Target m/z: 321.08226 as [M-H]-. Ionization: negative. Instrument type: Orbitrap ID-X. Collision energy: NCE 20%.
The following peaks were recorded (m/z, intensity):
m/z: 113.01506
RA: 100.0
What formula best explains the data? C14H15FN4O2S
Tentative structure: O=C(Nc1cccs1)N1CCCC(Oc2ncc(F)cn2)C1
